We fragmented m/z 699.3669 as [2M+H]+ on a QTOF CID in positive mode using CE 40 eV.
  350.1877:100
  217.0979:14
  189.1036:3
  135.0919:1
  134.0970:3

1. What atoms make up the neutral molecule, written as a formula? C21H23N3O2
2. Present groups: amide; lactam; benzene ring; pyridine
3. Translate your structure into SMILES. CCc1ccc(N2CC(C(=O)N3CCCc4ncccc43)CC2=O)cc1
4. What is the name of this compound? 1-(4-ethylphenyl)-4-(1,2,3,4-tetrahydro-1,5-naphthyridine-1-carbonyl)pyrrolidin-2-one
